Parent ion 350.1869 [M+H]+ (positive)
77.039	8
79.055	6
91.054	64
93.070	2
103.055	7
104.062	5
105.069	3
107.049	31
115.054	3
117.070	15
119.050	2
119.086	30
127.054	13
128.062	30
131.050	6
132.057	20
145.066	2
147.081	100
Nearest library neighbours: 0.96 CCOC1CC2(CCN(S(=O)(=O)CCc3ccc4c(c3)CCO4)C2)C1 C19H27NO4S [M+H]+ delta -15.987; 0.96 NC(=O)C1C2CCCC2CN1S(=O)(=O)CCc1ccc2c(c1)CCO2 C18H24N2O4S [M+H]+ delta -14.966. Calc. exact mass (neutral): 349.1790. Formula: C21H23N3O2. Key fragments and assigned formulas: 147.081 C10H11O+; 128.062 C10H8+; 119.086 C9H11+; 107.049 C7H7O+; 91.054 C7H7+. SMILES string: CCN(CCc1ccc2c(c1)CCO2)Cc1nc2ccccc2c(=O)[nH]1. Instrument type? Bruker timsTOF Pro 2. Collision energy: 60 eV. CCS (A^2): 178.1.
